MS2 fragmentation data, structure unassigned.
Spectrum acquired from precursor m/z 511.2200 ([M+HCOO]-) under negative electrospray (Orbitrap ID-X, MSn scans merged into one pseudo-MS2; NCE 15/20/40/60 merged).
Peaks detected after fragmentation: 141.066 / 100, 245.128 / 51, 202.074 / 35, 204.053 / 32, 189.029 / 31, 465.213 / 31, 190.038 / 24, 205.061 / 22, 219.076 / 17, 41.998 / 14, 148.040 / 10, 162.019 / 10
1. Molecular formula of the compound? C25H30N4O5
2. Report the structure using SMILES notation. COc1cc2ncn(CC(=O)NC(C(=O)NCCc3ccccc3)C(C)C)c(=O)c2cc1OC
